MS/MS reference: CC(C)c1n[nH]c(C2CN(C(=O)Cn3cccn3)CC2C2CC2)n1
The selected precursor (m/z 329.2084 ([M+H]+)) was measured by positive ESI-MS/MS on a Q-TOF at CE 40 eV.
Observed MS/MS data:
<masses>81.045 109.040 110.097 112.088 122.097 138.103 150.104 192.150 204.150 221.177 233.177 261.172</masses>
<heights>530 171 112 236 110 120 154 999 160 549 235 155</heights>
<annotation>"C4H5N2+" "C5H5N2O+" "C7H12N+" "C5H10N3+" "C8H12N+" "C7H12N3+" "C8H12N3+" "C11H18N3+" "C12H18N3+" "C12H21N4+" "C13H21N4+" "C14H21N4O+"</annotation>
